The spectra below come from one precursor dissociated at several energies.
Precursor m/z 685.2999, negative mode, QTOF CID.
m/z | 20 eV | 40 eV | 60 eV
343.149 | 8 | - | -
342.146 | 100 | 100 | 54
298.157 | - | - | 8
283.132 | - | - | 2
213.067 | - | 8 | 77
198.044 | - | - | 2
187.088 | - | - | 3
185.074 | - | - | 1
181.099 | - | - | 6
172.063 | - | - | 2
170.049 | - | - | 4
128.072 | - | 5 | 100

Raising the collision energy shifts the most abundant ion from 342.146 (C18H20N3O4-) to 128.072 (C6H10NO2-).
ADDUCT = [2M-H]-
FRAGMENTS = 342.146 C18H20N3O4-, 213.067 C12H9N2O2-, 128.072 C6H10NO2-
FORMULA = C18H21N3O4
SMILES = CN(CC(=O)N1CCC(C(=O)O)CC1)C(=O)c1cccc(CC#N)c1
